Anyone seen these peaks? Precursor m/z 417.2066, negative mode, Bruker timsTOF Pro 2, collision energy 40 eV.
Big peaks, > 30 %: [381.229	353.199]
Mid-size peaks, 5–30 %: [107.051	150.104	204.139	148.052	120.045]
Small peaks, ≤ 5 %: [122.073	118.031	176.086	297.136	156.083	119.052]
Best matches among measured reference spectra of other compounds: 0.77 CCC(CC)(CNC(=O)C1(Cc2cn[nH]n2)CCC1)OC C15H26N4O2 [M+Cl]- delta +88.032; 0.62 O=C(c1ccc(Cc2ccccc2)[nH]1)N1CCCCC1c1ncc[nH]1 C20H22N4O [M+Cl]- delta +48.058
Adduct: [M+Cl]-
Which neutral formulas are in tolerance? C22H30N4O2 (+0.8 ppm), C12H28F2N10O2 (+1.9 ppm), C17H31ClN8 (+3.1 ppm); 42 CHNOPSFCl formulas within 10 ppm
Chemical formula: C22H30N4O2
Please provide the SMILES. c1c(C2CCC2)nn(C)c1NC(=O)N(Cc1ccc(OC)cc1)C(C)C1CC1
